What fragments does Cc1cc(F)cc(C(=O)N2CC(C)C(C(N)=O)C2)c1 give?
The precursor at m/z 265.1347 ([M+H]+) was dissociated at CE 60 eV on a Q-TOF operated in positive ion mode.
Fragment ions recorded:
mz_values = np.array([83.030, 89.039, 109.045, 137.041])
intensity_values = np.array([45.3, 4.1, 100.0, 6.7])
